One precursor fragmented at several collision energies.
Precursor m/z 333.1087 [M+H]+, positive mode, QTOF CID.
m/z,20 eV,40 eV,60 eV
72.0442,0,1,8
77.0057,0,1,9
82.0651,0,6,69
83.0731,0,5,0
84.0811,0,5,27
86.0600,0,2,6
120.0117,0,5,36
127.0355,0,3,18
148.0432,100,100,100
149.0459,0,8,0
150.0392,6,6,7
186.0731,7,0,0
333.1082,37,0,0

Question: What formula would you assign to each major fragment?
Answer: 148.0432 C5H10NO2S+; 127.0355 C7H5F2+; 120.0117 C3H6NO2S+; 84.0811 C5H10N+; 82.0651 C5H8N+
Question: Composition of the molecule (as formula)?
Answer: C14H18F2N2O3S
Question: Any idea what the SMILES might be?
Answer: CN1CCS(=O)(=O)CC1CC(=O)NCc1cc(F)ccc1F
Question: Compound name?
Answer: N-[(2,5-difluorophenyl)methyl]-2-(4-methyl-1,1-dioxo-1lambda6-thiomorpholin-3-yl)acetamide
